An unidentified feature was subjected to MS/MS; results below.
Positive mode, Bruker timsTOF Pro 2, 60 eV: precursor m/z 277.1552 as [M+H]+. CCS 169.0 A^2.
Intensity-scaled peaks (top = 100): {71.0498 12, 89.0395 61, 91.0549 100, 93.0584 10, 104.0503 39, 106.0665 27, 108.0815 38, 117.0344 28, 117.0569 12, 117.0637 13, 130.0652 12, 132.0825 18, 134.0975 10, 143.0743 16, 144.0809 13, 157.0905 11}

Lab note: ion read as [M+H]+, so M = 277.1552 - 1.0073 = 276.1479 Da.
Accurate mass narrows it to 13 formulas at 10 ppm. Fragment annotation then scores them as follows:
C8H20N8OS -0.6 ppm, 48%
C15H20N2O3 +1.9 ppm, 97%
C9H21N6O2P +5.7 ppm, 57%
C13H17FN6 -7.1 ppm, 97%
C8H17FN8O2 +7.5 ppm, 70%
No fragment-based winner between C15H20N2O3 and C13H17FN6; C15H20N2O3 is assigned (+1.9 ppm, RDBE 7).
Explained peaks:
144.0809 C10H10N+, loss of C5H11NO3
143.0743 C10H9N+, loss of C5H12NO3
132.0825 C9H10N+, loss of C6H11NO3
117.0344 C8H5O+, loss of C7H16N2O2
108.0815 C7H10N+, loss of C8H11NO3
106.0665 C7H8N+, loss of C8H13NO3
104.0503 C7H6N+, loss of C8H15NO3
91.0549 C7H7+, loss of C8H14N2O3
89.0395 C7H5+, loss of C8H16N2O3
Possible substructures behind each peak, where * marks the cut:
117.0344 *C(=O)c1ccc(C)c(*)c1
108.0815 *Nc1cc(*)ccc1C
106.0665 *Nc1cc(*)ccc1C
104.0503 *Nc1cc(*)ccc1C
ID: N(C(=O)C1CCCO1)c1cc(C(=O)NCC)ccc1C  FORMULA: C15H20N2O3
